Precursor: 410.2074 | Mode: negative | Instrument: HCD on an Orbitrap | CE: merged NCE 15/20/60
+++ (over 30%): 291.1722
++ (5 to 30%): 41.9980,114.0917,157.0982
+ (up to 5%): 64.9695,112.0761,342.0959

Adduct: [M-H]-
Neutral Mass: 411.2158
Candidate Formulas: C18H30ClN7O2 (-0.7 ppm), C16H31F6N3S (+0.9 ppm), C13H30ClF4N7O (+2.5 ppm), C23H29N3O4 (-2.7 ppm), C19H39ClNO2PS (+4.6 ppm); 39 CHNOPSFCl formulas within 5 ppm
Formula: C23H29N3O4
Precursor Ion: C23H28N3O4-
Rdbe: 11
Groups: methoxy; urea; carbamate; benzene ring
Smiles: COc1ccc(CCNC(=O)NC2CCCC(OC(=O)Nc3ccccc3)C2)cc1
